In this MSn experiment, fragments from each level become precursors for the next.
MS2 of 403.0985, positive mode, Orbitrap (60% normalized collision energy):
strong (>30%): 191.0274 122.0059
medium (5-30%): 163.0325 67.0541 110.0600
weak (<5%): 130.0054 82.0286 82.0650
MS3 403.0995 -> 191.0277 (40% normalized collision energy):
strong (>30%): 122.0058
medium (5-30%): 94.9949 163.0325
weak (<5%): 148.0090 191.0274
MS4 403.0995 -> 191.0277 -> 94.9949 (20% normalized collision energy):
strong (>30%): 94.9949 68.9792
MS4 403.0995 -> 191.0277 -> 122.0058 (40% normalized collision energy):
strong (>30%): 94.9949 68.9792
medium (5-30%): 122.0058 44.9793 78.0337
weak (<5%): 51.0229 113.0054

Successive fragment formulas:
C19H20ClN4O2S+ -(C10H13ClN2O)-> C9H7N2OS+
What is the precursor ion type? [M+H]+
Formula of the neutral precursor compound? C19H19ClN4O2S
Suggested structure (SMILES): c1(Cl)cnccc1OC1CCCN(C(=O)c2cc(-c3cccs3)nn2C)C1
